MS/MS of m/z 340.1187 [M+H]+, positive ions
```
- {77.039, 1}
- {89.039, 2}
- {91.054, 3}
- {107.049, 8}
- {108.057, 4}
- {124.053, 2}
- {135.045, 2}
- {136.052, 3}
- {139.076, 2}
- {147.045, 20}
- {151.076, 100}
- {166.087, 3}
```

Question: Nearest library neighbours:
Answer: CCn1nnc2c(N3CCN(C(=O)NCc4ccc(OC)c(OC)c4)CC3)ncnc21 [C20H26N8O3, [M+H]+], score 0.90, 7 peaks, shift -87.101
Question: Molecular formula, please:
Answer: C19H17NO5
Question: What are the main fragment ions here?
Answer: 166.087 C9H12NO2+; 151.076 C9H11O2+; 147.045 C9H7O2+; 108.057 C7H8O+; 107.049 C7H7O+; 91.054 C7H7+
Question: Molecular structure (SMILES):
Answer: c1(=O)cc(C(=O)NCc2ccc(OC)c(OC)c2)oc2ccccc12
Question: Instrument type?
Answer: Bruker timsTOF Pro 2
Question: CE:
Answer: 40 eV
Question: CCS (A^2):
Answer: 188.4
